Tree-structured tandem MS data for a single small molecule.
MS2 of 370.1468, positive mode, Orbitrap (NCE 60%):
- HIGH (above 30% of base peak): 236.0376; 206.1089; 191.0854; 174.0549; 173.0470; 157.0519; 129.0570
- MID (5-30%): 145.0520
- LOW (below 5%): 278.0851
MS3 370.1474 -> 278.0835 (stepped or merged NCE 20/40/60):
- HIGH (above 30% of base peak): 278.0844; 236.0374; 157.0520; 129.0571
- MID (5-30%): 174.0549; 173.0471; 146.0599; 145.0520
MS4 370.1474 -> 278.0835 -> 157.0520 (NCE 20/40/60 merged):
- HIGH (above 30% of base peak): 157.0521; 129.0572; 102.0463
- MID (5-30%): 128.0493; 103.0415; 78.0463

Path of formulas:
C21H24NO3S+ -(C7H8)-> C14H16NO3S+
- Precursor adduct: [M+H]+
- Provide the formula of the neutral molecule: C21H23NO3S
- What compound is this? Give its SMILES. CCCN1CC(c2ccc(S(C)(=O)=O)cc2)=C(c2ccc(C)cc2)C1=O
- Proposed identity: Imrecoxib
